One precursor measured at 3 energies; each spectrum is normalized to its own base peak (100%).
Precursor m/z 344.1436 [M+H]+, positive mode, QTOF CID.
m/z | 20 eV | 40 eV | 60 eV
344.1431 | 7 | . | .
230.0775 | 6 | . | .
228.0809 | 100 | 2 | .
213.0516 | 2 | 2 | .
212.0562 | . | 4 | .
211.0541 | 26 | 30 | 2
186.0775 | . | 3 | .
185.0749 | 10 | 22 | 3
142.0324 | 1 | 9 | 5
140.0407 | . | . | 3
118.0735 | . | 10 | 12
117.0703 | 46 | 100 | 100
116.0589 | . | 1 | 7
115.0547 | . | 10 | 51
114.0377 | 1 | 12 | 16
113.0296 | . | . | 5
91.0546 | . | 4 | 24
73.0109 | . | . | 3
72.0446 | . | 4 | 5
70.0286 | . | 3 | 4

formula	C18H21N3O2S
smiles	Cc1csc(C2CN(C(=O)NC3CCc4ccccc43)CCO2)n1
